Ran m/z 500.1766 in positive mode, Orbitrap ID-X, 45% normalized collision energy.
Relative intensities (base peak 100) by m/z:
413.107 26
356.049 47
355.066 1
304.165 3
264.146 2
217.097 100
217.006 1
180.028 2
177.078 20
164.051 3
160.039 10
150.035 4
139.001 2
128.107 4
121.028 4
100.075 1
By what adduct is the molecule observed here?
[M+H]+
Annotate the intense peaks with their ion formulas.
413.107 C20H18FN4O3S+, 217.097 C12H13N2O2+, 160.039 C9H6NO2+, 128.107 C7H14NO+, 121.028 C7H5O2+
Chemical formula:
C24H26FN5O4S
Which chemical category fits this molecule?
Anilides
Functional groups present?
amide; tertiary amine; benzene ring; morpholine; aryl fluoride
Connectivity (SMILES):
c1(NC(=O)c2nnc(COc3ccc(C(=O)NCCCN4CCOCC4)cc3)s2)ccccc1F
Identify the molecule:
N-(2-FLUOROPHENYL)-5-[(4-{[3-(MORPHOLIN-4-YL)PROPYL]CARBAMOYL}PHENOXY)METHYL]-1,3,4-THIADIAZOLE-2-CARBOXAMIDE
